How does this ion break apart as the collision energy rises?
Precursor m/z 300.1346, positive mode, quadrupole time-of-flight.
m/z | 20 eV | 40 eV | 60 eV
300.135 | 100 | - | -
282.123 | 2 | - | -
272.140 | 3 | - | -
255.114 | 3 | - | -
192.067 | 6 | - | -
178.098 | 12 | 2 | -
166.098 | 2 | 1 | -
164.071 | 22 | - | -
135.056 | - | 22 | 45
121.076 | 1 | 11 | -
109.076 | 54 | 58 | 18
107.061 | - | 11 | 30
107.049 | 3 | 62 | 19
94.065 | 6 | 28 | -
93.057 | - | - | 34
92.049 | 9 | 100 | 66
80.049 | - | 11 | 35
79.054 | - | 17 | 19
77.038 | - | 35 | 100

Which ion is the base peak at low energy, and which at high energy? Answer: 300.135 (C16H18N3O3+) and 77.038 (C6H5+), respectively.
Question: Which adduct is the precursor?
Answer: [M+H]+
Question: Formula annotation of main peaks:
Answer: 178.098 C9H12N3O+, 164.071 C9H10NO2+, 135.056 C7H7N2O+, 121.076 C7H9N2+, 109.076 C6H9N2+, 107.061 C6H7N2+, 107.049 C7H7O+, 94.065 C6H8N+
Question: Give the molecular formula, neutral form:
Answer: C16H17N3O3
Question: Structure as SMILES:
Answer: O=C(CNC(=O)COc1ccccc1)NCc1cccnc1
